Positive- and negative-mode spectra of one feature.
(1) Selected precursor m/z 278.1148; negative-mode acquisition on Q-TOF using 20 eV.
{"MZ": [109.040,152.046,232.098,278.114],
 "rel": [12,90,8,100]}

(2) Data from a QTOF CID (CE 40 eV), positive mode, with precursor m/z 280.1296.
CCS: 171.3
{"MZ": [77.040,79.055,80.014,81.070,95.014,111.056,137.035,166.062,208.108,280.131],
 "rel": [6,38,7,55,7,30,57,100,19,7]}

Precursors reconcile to 279.1221 from 278.1148 as [M-H]-; 279.1223 from 280.1296 as [M+H]+.
Which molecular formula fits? C13H17N3O4
Can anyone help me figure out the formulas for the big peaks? from the [M+H]+ precursor, 166.062 C7H8N3O2+; 137.035 C6H5N2O2+; 111.056 C5H7N2O+; 81.070 C6H9+; 79.055 C6H7+
Suggested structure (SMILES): Cn1nc(C(=O)NCC(C(=O)O)C2CCC2)ccc1=O
